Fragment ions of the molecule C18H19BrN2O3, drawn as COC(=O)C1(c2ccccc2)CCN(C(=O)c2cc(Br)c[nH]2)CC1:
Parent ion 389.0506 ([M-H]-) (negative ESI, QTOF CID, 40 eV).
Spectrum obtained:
Mz:186.0922, rel_int:100, id:C12H12NO-; Mz:143.9456, rel_int:41, id:C4H3BrN-; Mz:315.0135, rel_int:40, id:C15H12BrN2O-; Mz:212.9671, rel_int:38, id:C7H6BrN2O-; Mz:389.0520, rel_int:25, id:C18H18BrN2O3-; Mz:78.9197, rel_int:13, id:Br-; Mz:144.0840, rel_int:5; Mz:158.0974, rel_int:4, id:C11H12N-
Ion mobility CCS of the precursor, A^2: 190.2
